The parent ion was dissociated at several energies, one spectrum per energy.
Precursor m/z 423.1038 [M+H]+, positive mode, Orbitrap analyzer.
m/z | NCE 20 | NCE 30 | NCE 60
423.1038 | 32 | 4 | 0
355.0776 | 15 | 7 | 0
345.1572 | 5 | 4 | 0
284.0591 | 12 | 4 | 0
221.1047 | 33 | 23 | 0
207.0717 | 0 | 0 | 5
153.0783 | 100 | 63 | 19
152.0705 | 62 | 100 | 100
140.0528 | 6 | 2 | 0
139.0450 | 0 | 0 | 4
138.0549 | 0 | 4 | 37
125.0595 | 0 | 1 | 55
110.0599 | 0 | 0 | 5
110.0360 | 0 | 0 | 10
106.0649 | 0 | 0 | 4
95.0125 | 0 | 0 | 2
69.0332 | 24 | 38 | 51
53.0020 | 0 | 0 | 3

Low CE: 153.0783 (C8H11NO2+) most intense. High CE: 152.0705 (C8H10NO2+) most intense.
1. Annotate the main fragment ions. 355.0776 C15H19N2O4S2+; 153.0783 C8H11NO2+; 152.0705 C8H10NO2+; 138.0549 C7H8NO2+; 125.0595 C7H9O2+; 69.0332 C4H5O+
2. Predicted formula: C19H22N2O5S2
3. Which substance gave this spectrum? 5-CYCLOPROPANECARBONYL-N-(3,4-DIMETHOXYPHENYL)-4H,5H,6H,7H-THIENO[3,2-C]PYRIDINE-2-SULFONAMIDE
4. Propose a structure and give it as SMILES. COc1ccc(NS(=O)(=O)c2cc3c(s2)CCN(C(=O)C2CC2)C3)cc1OC
